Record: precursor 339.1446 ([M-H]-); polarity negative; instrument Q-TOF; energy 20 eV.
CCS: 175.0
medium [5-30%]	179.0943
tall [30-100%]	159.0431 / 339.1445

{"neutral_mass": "340.1511", "formula": "C16H19F3N4O", "smiles": "CC(C(=O)NC(C)(C)Cc1ccc(C(F)(F)F)cc1)n1cncn1"}
